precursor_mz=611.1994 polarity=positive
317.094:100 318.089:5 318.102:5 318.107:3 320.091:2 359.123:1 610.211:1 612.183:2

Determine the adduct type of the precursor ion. [2M+Na]+. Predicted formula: C14H18N2O3S. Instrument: Bruker timsTOF Pro 2. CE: 20 eV. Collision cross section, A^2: 236.8.
